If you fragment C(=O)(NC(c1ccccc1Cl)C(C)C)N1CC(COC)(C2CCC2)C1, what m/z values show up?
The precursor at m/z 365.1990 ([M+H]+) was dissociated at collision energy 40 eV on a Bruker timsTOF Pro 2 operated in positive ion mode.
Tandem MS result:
67.055 ... 3 C5H7+; 79.055 ... 6 C6H7+; 95.086 ... 12 C7H11+; 124.113 ... 5 C8H14N+; 125.016 ... 100 C7H6Cl+; 139.031 ... 6; 156.139 ... 32 C9H18NO+
